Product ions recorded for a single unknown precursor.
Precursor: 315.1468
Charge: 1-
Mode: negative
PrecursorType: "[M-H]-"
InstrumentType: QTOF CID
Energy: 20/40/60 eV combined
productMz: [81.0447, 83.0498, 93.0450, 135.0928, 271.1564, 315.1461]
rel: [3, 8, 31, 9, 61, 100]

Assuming [M-H]-, what neutral mass results? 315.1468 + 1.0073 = 316.1541 Da.
10 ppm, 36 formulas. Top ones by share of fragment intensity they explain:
C16H20N4O3 +1.7 ppm, 100%
C13H21FN4O4 -1.9 ppm, 100%
C14H25N2O4P -3.5 ppm, 100%
C15H25ClN2O3 -4.1 ppm, 100%
C10H21N8O2P +5.0 ppm, 100%
Coverage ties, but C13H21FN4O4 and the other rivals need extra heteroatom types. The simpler C16H20N4O3 is right (+1.7 ppm; RDBE 9).
Interpreting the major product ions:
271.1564 C15H19N4O-, loss of carbon dioxide (CO2)
135.0928 C8H11N2-, loss of C8H8N2O3
93.0450 C5H5N2-, loss of C11H14N2O3
83.0498 C5H7O-, loss of C11H12N4O2
Here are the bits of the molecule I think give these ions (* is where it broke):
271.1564 *c1cccnc1NCC1CCCOC1c1ccnn1C
83.0498 *C1CCCOC1*
These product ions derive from Cn1nccc1C1OCCCC1CNc1ncccc1C(=O)O, molecular formula C16H20N4O3.
